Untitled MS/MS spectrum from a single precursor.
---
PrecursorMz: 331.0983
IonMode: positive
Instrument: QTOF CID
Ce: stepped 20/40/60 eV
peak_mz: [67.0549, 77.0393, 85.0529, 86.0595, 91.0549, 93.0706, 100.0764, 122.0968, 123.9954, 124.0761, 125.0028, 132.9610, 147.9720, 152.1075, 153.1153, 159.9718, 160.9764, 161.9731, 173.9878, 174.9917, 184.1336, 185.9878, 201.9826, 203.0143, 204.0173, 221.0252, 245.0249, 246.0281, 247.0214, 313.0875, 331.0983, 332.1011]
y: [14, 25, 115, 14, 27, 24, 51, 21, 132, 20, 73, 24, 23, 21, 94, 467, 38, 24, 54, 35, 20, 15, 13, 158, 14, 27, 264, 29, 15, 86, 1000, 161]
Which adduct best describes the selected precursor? [M+H]+. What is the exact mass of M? 330.0902. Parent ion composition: C15H21Cl2N2O2+. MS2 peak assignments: 245.0249 C10H11Cl2N2O+, 203.0143 C8H9Cl2N2+, 159.9718 C6H4Cl2N+, 123.9954 C6H3ClN+, 85.0529 C4H7NO+. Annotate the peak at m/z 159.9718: C6H4Cl2N+. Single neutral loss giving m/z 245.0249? C5H10O. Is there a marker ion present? 100.0764 = methylene-morpholinium. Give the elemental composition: C15H20Cl2N2O2. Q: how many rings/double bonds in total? 6. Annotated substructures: alcohol, tertiary amine, pyridine, morpholine, aryl chloride. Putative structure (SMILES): OC1CCCC1C1COCCN1Cc1ncc(Cl)cc1Cl. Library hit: 2-{4-[(3,5-dichloropyridin-2-yl)methyl]morpholin-3-yl}cyclopentan-1-ol.
